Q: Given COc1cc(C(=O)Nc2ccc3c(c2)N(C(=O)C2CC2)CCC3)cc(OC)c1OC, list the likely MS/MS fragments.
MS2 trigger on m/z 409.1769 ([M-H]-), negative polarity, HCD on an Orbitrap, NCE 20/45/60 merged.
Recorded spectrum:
- +++ [> 30 %]: 409.1769, 379.1298
- ++ [5–30 %]: 137.0237, 364.1061, 394.1535, 393.1458, 335.1040, 135.0319, 109.0288
- + [≤ 5 %]: 120.0084, 378.1218, 49.0078
